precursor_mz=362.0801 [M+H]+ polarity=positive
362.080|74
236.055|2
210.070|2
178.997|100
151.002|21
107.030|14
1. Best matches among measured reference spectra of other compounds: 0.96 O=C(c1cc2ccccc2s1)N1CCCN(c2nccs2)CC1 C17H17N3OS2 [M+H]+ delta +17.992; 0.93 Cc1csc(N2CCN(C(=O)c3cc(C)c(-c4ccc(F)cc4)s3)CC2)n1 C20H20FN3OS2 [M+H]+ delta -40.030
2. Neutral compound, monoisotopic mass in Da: 361.0719
3. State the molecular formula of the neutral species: C17H16FN3OS2
4. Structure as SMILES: O=C(c1cc2cc(F)ccc2s1)N1CCCN(c2nccs2)CC1
5. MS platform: Bruker timsTOF Pro 2
6. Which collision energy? 20/40/60 eV combined
7. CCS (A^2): 177.4
